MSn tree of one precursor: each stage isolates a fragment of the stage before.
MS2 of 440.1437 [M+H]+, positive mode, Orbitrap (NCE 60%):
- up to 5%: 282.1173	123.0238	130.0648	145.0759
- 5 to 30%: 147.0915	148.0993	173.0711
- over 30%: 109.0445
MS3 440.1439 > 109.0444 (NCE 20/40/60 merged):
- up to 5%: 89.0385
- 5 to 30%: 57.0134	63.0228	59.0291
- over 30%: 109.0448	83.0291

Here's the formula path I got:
C23H23FN3O3S+ -(C16H17N3O3S)-> C7H6F+
- So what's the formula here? C23H22FN3O3S
- Identify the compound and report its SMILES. c1ccccc1S(=O)(=O)N1CCCc2ccc(NC(=O)NCc3ccc(F)cc3)cc21
